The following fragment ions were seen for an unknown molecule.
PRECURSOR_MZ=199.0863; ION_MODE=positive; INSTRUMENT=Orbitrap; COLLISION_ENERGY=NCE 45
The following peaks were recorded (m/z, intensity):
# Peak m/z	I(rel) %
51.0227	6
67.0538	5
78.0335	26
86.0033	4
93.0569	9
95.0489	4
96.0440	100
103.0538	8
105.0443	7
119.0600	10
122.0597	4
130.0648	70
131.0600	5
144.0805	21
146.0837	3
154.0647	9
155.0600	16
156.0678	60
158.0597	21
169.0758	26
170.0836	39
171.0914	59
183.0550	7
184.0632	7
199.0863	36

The [M+H-H2O]+ assignment implies a neutral mass of 199.0863 + 17.0033 = 216.0896 Da.
A 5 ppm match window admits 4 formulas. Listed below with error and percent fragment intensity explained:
C12H12N2O2 -1.3 ppm, 99%
C7H12F4N2O +4.7 ppm, 1%
Result: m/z 96.0440 explained (C5H6NO+, C12H12N2O2); not explained (C7H12F4N2O).
Consensus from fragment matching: C12H12N2O2 (-1.3 ppm error, RDBE 8).
Top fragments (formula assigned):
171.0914 C11H11N2+, loss of carbon monoxide (CO)
170.0836 C11H10N2+, loss of CHO
169.0758 C11H9N2+, loss of formaldehyde (CH2O)
156.0678 C10H8N2+, loss of C2H3O
155.0600 C10H7N2+, loss of C2H4O
96.0440 C5H6NO+, loss of C7H5N
78.0335 C5H4N+, loss of C7H7NO
Substructures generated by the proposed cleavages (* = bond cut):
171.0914 *c1cc(C)n(-c2ccccn2)c1C
170.0836 *c1cc(C)n(-c2ccccn2)c1C
169.0758 *c1cc(C)n(-c2ccccn2)c1C
78.0335 *c1ccccn1
Conclusion: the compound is Cc1cc(C(=O)O)c(C)n1-c1ccccn1, formula C12H12N2O2.
